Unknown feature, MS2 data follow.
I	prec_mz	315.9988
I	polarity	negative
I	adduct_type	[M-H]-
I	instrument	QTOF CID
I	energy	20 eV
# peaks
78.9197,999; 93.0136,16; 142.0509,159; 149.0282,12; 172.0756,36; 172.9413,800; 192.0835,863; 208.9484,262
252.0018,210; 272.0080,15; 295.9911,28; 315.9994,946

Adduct [M-H]- -> M = 315.9988 + 1.0073 = 317.0061 Da
Elemental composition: C12H13BrFNO3, -0.7 ppm, RDBE 6.
Working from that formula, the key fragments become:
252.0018 C11H11BrNO-, loss of CHFO2
208.9484 C8H4BrNO-, loss of C4H8FO2
192.0835 C11H11FNO-, loss of CHBrO2
172.9413 C6H3BrF-, loss of C6H9NO3
78.9197 Br-, loss of C12H12FNO3; bromide
Substructures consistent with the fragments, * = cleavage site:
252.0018 *c1ccc(Br)cc1C(=O)NC(*)C(C)C
192.0835 *c1ccc(F)c(C(=O)NC(*)C(C)C)c1
172.9413 *c1cc(Br)ccc1F
Structure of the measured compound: (2R)-2-[(5-bromo-2-fluorophenyl)formamido]-3-methylbutanoic acid, C12H13BrFNO3, c1(F)ccc(Br)cc1C(=O)NC(C(=O)O)C(C)C.
